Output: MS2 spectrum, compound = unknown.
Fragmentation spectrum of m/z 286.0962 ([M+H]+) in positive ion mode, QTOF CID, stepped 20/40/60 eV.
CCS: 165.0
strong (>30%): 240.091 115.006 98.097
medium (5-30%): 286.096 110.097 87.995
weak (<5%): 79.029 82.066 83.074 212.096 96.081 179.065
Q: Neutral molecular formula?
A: C12H16ClN3O3
Q: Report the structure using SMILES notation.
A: CC1(C)CCN(C(=O)Cn2cc(Cl)cn2)C1C(=O)O
Q: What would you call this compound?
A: 1-[2-(4-chloro-1H-pyrazol-1-yl)acetyl]-3,3-dimethylpyrrolidine-2-carboxylic acid
